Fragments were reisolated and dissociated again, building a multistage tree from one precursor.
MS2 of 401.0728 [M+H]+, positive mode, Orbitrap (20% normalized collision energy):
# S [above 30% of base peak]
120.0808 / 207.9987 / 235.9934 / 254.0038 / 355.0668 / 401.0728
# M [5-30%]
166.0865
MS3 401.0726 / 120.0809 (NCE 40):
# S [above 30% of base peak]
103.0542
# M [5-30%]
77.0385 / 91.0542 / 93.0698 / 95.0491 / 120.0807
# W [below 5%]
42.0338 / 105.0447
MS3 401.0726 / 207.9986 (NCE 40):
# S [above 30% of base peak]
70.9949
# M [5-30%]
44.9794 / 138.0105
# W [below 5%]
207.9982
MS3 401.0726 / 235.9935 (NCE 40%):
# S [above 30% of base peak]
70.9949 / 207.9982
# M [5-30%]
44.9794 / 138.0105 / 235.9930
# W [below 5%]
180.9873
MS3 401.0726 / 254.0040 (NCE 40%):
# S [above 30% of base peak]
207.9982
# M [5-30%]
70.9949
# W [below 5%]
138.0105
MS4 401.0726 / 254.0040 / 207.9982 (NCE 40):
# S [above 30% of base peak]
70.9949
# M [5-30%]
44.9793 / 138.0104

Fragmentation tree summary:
C20H18ClN2O3S+, minus C12H8ClNO3S gives C8H10N+
C20H18ClN2O3S+, minus C10H11NO3 gives C10H7ClNS+
C20H18ClN2O3S+, minus C9H11NO2 gives C11H7ClNOS+
Q: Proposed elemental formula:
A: C20H17ClN2O3S
Q: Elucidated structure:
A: O=C(Cc1csc(-c2ccc(Cl)cc2)n1)NC(Cc1ccccc1)C(=O)O
